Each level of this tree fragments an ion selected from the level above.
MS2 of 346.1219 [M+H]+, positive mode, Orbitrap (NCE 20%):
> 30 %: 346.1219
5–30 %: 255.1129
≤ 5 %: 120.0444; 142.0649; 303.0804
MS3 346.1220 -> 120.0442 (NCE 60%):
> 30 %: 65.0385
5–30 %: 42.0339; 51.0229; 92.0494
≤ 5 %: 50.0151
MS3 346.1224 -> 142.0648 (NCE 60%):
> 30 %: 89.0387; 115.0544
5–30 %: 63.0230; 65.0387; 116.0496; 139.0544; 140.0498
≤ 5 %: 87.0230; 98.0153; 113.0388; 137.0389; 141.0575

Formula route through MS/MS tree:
C17H20N3O3S+ -(C10H14N2O2S)-> C7H6NO+
formula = C17H19N3O3S
name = N,N-dimethyl-1-(6-methylpyridine-3-carbonyl)-2,3-dihydro-1H-indole-6-sulfonamide
smiles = Cc1ccc(C(=O)N2CCc3ccc(S(=O)(=O)N(C)C)cc32)cn1
